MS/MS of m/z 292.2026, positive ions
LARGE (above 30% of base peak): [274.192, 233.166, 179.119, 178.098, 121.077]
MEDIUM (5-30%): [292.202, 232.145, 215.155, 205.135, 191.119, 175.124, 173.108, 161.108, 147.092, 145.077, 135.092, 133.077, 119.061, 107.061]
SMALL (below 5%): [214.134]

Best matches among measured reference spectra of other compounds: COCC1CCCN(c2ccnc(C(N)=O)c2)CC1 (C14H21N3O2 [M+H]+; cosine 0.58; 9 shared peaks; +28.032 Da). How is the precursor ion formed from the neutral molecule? [M+H]+. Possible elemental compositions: C16H25N3O2 (+2.2 ppm), C15H30ClNO2 (-4.1 ppm), C11H26ClN7 (+5.2 ppm), C13H29N3O2S (-9.4 ppm); 8 CHNOPSFCl formulas within 10 ppm. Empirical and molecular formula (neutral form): C16H25N3O2. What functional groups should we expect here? amide; pyridine. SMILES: c1cnc(C(=O)NC)cc1N1CCCC(OCCC)CC1. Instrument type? Bruker timsTOF Pro 2. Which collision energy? 40 eV. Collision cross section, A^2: 170.4.
